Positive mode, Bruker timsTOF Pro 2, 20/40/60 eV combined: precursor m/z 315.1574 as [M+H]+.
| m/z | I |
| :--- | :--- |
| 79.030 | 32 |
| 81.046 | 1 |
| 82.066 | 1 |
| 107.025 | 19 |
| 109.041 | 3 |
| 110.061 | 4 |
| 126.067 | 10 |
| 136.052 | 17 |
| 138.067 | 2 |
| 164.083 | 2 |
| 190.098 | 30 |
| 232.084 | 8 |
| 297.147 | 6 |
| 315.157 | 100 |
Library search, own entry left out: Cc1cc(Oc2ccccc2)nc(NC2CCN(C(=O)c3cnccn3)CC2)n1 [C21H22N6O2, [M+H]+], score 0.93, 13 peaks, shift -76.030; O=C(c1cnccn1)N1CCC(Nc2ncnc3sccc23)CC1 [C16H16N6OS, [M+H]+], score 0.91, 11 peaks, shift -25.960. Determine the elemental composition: C15H18N6O2. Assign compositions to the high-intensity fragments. 190.098 C10H12N3O+, 107.025 C5H3N2O+, 79.030 C4H3N2+. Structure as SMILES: COc1ccnc(NC2CCN(C(=O)c3cnccn3)CC2)n1.
